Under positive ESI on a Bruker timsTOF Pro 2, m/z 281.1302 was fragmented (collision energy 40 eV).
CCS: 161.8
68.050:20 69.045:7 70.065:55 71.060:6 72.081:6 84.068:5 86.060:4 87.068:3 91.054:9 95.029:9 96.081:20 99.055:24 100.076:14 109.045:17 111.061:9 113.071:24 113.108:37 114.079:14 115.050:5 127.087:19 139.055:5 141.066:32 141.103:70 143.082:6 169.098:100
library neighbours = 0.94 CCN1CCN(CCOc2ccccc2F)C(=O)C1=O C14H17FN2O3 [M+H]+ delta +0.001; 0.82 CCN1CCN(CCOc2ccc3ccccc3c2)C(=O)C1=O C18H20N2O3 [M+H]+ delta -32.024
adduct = [M+H]+
formula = C14H17FN2O3
fragments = 141.103 C7H13N2O+, 141.066 C6H9N2O2+, 113.108 C6H13N2+, 113.071 C5H9N2O+, 99.055 C4H7N2O+, 96.081 C6H10N+, 70.065 C4H8N+, 68.050 C4H6N+
smiles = CCN1CCN(CCOc2ccc(F)cc2)C(=O)C1=O
